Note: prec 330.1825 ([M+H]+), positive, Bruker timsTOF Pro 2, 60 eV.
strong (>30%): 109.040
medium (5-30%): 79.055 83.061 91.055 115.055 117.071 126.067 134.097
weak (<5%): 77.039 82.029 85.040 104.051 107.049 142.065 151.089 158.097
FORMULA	C18H23N3O3
SMILES	CCC(NC(=O)c1cnn(C(C)C)c1C)(C(=O)O)c1ccccc1
